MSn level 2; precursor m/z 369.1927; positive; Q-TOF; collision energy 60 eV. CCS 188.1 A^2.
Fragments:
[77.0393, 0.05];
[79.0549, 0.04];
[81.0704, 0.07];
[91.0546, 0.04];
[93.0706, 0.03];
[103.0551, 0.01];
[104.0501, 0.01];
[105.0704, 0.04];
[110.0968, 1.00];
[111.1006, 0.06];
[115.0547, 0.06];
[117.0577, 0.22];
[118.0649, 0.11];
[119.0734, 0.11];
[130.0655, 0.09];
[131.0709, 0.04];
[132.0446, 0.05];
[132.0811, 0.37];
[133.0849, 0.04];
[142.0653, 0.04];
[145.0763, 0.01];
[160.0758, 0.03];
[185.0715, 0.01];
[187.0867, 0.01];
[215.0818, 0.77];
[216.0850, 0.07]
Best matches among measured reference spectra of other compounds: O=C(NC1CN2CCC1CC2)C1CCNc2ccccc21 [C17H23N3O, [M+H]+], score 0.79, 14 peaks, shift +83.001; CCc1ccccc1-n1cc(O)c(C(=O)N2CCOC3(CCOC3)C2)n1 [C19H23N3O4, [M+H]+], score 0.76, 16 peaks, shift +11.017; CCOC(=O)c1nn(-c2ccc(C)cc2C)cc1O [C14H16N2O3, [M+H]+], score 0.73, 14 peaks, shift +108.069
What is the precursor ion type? [M+H]+
Formula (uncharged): C20H24N4O3
Diagnostic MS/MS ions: 91.0546 = benzyl/tropylium; 77.0393 = phenyl
Please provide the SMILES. CCc1ccccc1-n1cc(O)c(C(=O)N2CC3CCCC3C2C(N)=O)n1
